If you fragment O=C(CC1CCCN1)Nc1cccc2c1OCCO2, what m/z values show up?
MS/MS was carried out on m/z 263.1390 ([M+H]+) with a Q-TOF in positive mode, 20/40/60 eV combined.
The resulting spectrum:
strong (>30%): 70.067 152.072 194.082
medium (5-30%): 263.140
weak (<5%): 80.051 96.045 108.045 124.040
